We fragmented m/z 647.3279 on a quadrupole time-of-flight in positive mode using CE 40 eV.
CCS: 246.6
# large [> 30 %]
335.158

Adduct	[2M+Na]+
Formula	C16H20N6O
Precursor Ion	C32H40N12NaO2+
